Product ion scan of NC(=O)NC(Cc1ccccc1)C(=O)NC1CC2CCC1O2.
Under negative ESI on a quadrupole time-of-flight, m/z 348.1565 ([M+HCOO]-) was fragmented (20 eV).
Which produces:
242.119 6
259.146 100
302.152 54
CCS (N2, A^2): 179.7
